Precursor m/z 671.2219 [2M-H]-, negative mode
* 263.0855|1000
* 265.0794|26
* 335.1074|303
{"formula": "C16H20N2O4S", "instrument": "Bruker timsTOF Pro 2", "collision_energy": "40 eV", "ccs": "244.2"}
